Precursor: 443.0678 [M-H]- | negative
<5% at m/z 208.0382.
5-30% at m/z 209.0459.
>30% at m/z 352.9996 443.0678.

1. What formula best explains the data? C21H18Cl2N4O3
2. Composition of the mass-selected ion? C21H17Cl2N4O3-
3. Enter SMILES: COCC(C)OC(=O)c1c(N)n(-c2cc(Cl)cc(Cl)c2)c2nc3ccccc3nc12
4. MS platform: Orbitrap ID-X
5. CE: merged NCE 20/45/60
